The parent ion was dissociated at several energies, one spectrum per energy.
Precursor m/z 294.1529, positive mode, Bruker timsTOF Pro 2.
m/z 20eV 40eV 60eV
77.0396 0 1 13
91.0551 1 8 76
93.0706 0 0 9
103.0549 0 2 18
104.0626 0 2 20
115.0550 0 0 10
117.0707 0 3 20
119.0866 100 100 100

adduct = [M+H]+
fragments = 119.0866 C9H11+, 117.0707 C9H9+, 104.0626 C8H8+, 103.0549 C8H7+, 91.0551 C7H7+, 77.0396 C6H5+
formula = C16H23NO2S
smiles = Cc1ccc(C)c(CS(=O)CC(=O)NC2CCCC2)c1
